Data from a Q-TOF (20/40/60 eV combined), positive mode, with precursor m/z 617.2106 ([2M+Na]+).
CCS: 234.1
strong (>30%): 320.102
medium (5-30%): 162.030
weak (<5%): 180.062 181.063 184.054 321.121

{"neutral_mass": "297.1113", "formula": "C16H15N3O3", "smiles": "CC(=O)Nc1ccccc1-c1noc(-c2cc(C)oc2C)n1", "name": "N-{2-[5-(2,5-dimethylfuran-3-yl)-1,2,4-oxadiazol-3-yl]phenyl}acetamide"}
